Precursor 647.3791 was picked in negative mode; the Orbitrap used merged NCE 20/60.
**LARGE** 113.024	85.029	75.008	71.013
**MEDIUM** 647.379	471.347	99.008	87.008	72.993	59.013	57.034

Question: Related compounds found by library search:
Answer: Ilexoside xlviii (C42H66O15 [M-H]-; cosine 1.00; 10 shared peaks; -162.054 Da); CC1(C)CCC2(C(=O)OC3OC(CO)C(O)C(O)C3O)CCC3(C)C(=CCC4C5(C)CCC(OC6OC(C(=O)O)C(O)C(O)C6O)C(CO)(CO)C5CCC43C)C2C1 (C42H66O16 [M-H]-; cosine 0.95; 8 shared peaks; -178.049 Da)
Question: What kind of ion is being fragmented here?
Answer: [M-H]-
Question: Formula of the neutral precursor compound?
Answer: C36H56O10
Question: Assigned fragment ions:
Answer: 113.024 C5H5O3-; 85.029 C4H5O2-; 75.008 C2H3O3-
Question: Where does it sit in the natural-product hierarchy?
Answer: Terpenoids; Triterpenoids; Oleanane triterpenoids
Question: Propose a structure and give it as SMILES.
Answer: OC1C(C(=O)O)OC(OC2CCC3(C)C(CCC4(C)C3CC=C3C5CC(C)(C)CCC5(C(=O)O)CCC34C)C2(C)CO)C(O)C1O
Question: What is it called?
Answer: Olean-12-en-28-oic acid, 3-(beta-D-glucopyranuronosyloxy)-23-hydroxy-, (3beta,5xi,9xi,18xi)-
Question: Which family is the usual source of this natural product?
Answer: Araliaceae
